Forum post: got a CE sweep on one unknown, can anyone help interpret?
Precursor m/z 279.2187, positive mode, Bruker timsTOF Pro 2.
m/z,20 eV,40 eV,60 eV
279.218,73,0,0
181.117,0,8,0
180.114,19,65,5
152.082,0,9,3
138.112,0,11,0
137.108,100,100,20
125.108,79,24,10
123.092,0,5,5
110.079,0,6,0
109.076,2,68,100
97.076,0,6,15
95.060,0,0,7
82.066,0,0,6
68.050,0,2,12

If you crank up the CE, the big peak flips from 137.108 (C8H13N2+) to 109.076 (C6H9N2+).
Identify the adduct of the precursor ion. [M+H]+
Which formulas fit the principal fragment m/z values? 180.114 C9H14N3O+, 137.108 C8H13N2+, 125.108 C7H13N2+, 109.076 C6H9N2+, 97.076 C5H9N2+, 68.050 C4H6N+
Predicted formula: C15H26N4O
Assigned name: 1-[(1-ethyl-3,5-dimethyl-1H-pyrazol-4-yl)methyl]-3-[1-(propan-2-yl)cyclopropyl]urea
Structure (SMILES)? CCn1nc(C)c(CNC(=O)NC2(C(C)C)CC2)c1C
